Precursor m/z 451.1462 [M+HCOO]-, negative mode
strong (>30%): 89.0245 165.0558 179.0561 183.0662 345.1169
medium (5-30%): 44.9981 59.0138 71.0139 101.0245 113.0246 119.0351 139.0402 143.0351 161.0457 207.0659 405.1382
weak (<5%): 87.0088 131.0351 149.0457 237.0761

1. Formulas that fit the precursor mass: C18H30O6S2 (-0.9 ppm), C17H26O11 (+1.2 ppm), C19H32ClO3PS (-4.5 ppm); 84 CHNOPSFCl formulas within 5 ppm
2. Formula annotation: C17H26O11
3. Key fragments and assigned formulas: 183.0662 C9H11O4-; 179.0561 C6H11O6-; 165.0558 C9H9O3-
4. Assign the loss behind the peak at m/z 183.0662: C9H16O9
5. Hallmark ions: 113.0246 = hexuronic-acid or hexose ring fragment, 59.0138 = acetate or sugar cross-ring ion
6. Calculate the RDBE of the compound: 5
7. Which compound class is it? Prenol lipids / Terpene glycosides
8. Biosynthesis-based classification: Terpenoids > Monoterpenoids > Iridoids monoterpenoids
9. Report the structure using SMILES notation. CC(=O)OC1(C)CC(O)C2(O)C=COC(OC3OC(CO)C(O)C(O)C3O)C12
10. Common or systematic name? 8-O-Acetylharpagide
11. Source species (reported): Ajuga decumbens, Ajuga reptans, Scrophularia scorodonia and 46 more
12. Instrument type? Orbitrap ID-X
13. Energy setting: NCE 20%
